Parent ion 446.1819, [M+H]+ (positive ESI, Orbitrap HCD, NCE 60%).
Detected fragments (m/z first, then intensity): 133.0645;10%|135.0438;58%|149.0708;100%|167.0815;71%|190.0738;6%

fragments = 190.0738 C10H10N2O2+; 149.0708 C8H9N2O+; 135.0438 C8H7O2+
formula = C24H23N5O4
smiles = COc1ccc(-c2nnc(COc3ccc(NC(=O)c4n[nH]c5c4CCCC5)cc3)o2)cc1
